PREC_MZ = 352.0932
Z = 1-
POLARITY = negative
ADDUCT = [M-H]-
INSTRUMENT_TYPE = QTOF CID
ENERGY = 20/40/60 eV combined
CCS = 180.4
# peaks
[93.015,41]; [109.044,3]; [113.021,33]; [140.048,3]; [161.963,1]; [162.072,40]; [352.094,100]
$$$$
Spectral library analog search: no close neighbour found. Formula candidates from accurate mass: C15H19ClF3NO3 (-0.2 ppm), C16H17F2N3O2S (-1.4 ppm), C9H17F2N9S2 (-3.3 ppm), C10H22ClF2N3O4S (+4.9 ppm), C9H11F4N9O2 (+9.3 ppm); 97 CHNOPSFCl formulas within 10 ppm. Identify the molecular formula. C16H17F2N3O2S. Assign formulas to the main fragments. 113.021 C6H3F2-, 93.015 C6H2F-. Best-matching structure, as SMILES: O=S(=O)(NC1CCN(c2ccccn2)CC1)c1c(F)cccc1F.
